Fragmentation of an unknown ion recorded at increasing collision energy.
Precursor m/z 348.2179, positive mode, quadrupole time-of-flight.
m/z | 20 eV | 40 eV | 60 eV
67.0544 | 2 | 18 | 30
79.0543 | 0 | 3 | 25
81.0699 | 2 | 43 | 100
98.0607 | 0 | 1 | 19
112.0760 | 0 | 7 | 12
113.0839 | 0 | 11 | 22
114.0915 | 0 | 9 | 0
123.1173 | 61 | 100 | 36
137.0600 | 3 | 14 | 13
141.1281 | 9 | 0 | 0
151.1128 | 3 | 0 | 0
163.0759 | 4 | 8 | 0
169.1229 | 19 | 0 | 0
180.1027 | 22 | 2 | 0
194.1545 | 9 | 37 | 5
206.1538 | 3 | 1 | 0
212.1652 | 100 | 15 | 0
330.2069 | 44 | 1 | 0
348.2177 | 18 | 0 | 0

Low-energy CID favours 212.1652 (C12H22NO2+), whereas high-energy CID favours 81.0699 (C6H9+).
Give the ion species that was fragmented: [M+H]+
Annotate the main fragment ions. 330.2069 C20H28NO3+, 212.1652 C12H22NO2+, 194.1545 C12H20NO+, 180.1027 C10H14NO2+, 169.1229 C10H17O2+, 137.0600 C8H9O2+, 123.1173 C9H15+, 113.0839 C6H11NO+
Give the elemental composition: C20H29NO4
Which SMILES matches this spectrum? COc1ccc2c(c1)OCCN(C(=O)C(C)(C)C1CCC(O)CC1)C2
